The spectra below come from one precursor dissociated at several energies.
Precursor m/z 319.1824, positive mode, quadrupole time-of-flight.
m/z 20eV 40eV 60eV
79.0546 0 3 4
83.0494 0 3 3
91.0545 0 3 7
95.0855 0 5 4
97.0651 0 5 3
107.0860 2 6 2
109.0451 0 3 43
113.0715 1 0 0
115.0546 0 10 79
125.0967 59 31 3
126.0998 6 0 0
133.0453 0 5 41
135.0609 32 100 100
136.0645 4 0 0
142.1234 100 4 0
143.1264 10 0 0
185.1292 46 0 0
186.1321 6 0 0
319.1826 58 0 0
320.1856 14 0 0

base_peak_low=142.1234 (C8H16NO+); base_peak_high=135.0609 (C9H8F+)
1. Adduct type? [M+H]+
2. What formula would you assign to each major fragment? 185.1292 C9H17N2O2+; 142.1234 C8H16NO+; 135.0609 C9H8F+; 133.0453 C9H6F+; 125.0967 C8H13O+; 115.0546 C9H7+; 109.0451 C7H6F+
3. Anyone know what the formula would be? C18H23FN2O2
4. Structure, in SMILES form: CC1(C)C(NC(=O)NC2CCc3ccc(F)cc32)C2CCOC21
